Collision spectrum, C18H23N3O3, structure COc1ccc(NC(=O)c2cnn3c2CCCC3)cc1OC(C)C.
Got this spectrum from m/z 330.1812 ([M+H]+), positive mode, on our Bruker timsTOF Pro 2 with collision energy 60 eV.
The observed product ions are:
(80.0498 3)
(81.0449 8)
(94.0657 6)
(108.0323 3)
(121.0404 18)
(121.0769 5)
(123.0920 4)
(149.0717 100)
